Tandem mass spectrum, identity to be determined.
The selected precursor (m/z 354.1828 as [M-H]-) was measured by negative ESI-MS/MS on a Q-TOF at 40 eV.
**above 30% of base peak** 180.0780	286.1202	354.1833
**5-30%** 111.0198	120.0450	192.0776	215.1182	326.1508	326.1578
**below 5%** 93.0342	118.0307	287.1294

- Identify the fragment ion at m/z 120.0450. C7H6NO-
- Assigned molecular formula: C20H25N3O3
- Molecular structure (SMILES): O=C1NC(=O)C2(CCC(NC3CC4(CCC4)Oc4ccccc43)CC2)N1
- So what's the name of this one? 8-({3,4-dihydrospiro[1-benzopyran-2,1'-cyclobutan]-4-yl}amino)-1,3-diazaspiro[4.5]decane-2,4-dione
